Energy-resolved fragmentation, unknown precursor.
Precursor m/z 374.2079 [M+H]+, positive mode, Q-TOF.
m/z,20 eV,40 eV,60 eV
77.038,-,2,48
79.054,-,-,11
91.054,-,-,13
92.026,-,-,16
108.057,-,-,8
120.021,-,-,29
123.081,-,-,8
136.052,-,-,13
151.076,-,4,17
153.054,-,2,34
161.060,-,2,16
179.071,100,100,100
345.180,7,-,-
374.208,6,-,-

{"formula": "C20H27N3O4", "smiles": "CCn1nccc1C1OCCC1CNCc1cc(OC)c2c(c1)OCCO2"}
